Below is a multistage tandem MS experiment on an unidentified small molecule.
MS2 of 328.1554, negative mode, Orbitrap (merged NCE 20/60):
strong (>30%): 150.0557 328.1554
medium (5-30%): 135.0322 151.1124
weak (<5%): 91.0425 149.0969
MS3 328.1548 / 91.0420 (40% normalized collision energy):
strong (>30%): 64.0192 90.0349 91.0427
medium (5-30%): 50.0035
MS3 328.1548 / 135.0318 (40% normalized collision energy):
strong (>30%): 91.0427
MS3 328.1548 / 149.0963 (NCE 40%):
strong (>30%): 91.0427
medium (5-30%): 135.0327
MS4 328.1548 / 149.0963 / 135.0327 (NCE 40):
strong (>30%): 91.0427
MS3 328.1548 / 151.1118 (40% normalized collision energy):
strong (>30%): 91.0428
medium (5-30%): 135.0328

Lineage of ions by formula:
C19H22NO4-, minus C13H17O4 gives C6H5N-
C19H22NO4-, minus C12H17O2 gives C7H5NO2-
C19H22NO4-, minus C9H9NO3 gives C10H13O-
C19H22NO4-, minus C9H7NO3 gives C10H15O-
Adduct: [M-H]-. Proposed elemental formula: C19H23NO4. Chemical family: Benzenoids / Benzene and substituted derivatives. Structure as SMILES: c1(NC(=O)C23CCC(C)(C(=O)C2)C3(C)C)ccc(C(=O)OC)cc1.
